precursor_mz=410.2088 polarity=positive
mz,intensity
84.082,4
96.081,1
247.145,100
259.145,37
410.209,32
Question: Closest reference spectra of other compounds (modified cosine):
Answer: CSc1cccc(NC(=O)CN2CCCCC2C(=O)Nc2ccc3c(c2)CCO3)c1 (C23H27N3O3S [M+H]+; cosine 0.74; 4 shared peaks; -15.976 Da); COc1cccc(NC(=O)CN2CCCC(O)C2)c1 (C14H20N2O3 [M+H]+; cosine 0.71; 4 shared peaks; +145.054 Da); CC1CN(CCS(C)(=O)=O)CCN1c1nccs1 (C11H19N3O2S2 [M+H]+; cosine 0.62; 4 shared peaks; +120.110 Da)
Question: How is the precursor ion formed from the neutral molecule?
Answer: [M+H]+
Question: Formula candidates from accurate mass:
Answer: C15H32ClN7O2S (-2.8 ppm), C23H27N3O4 (+3.3 ppm), C21H29F2N3OS (+3.9 ppm), C16H29F6N3S (+7.1 ppm); 88 CHNOPSFCl formulas within 10 ppm
Question: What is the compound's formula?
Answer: C23H27N3O4
Question: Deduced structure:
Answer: COc1ccccc1NC(=O)CN1CCCCC1C(=O)Nc1ccc2c(c1)CCO2
Question: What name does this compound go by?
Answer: N-(2,3-dihydro-1-benzofuran-5-yl)-1-{[(2-methoxyphenyl)carbamoyl]methyl}piperidine-2-carboxamide
Question: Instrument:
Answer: Bruker timsTOF Pro 2
Question: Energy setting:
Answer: 20 eV
Question: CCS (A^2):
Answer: 204.5
